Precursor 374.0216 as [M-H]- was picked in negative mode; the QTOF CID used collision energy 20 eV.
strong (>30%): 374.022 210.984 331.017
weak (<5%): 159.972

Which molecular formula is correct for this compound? C16H11Cl2N5O2. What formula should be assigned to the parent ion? C16H10Cl2N5O2-. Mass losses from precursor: CHNO (isocyanic acid) to 331.017. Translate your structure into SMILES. NC(=O)c1cccc(NC(=O)c2ccn(-c3ccc(Cl)c(Cl)c3)n2)n1.
